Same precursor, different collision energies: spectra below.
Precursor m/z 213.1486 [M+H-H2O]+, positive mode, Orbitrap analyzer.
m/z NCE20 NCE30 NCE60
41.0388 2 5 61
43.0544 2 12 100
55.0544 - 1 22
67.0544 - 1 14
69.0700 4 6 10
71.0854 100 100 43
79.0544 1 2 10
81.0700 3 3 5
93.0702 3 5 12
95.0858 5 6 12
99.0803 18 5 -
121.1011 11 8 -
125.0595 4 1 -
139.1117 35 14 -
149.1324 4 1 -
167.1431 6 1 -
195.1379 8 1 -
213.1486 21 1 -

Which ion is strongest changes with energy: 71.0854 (C5H11+) at the low end, 43.0544 (C3H7+) at the high end.
1. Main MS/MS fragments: 139.1117 C9H15O+, 121.1011 C9H13+, 99.0803 C6H11O+, 95.0858 C7H11+, 93.0702 C7H9+, 71.0854 C5H11+, 67.0544 C5H7+, 55.0544 C4H7+
2. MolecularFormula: C12H22O4
3. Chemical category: Organoheterocyclic compounds > Oxolanes
4. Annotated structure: CCC(O)C(C)C1CCC(C(C)C(=O)O)O1
